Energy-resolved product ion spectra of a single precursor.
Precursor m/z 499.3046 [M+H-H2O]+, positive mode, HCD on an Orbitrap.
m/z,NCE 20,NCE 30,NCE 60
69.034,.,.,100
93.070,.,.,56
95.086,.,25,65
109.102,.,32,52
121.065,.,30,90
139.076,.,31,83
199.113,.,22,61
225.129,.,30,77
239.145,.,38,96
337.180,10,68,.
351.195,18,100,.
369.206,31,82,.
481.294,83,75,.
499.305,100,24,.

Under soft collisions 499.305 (C30H43O6+) leads; under hard collisions 69.034 (C4H5O+) leads.
Question: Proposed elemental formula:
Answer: C30H44O7
Question: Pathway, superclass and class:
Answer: Terpenoids; Triterpenoids; Lanostane, Tirucallane and Euphane triterpenoids
Question: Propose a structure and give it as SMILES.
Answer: C(C)(CC(=O)CC(C)C1CC(=O)C2(C)C3=C(C(=O)CC12C)C1(C)CCC(O)C(C)(C)C1CC3O)C(=O)O
Question: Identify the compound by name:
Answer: Ganoderic acid B
